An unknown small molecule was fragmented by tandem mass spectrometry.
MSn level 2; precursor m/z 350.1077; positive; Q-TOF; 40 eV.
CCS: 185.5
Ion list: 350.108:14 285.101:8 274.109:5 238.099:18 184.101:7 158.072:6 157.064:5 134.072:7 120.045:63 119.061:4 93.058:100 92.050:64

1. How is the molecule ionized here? [M+H]+
2. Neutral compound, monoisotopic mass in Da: 349.0997
3. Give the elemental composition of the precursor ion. C18H16N5OS+
4. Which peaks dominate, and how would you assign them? 285.101 C17H11N5+; 274.109 C16H12N5+; 120.045 C7H6NO+; 93.058 C6H7N+; 92.050 C6H6N+
5. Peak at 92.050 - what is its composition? C6H6N+
6. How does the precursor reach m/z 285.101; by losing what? CH5OS
7. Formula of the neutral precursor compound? C18H15N5OS
8. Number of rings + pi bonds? 14
9. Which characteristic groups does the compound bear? amide, nitrile, thioether, benzene ring, pyridine, pyrazole
10. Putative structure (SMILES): CSc1nn(-c2ccccc2)c(NC(=O)c2ccnc(C)c2)c1C#N
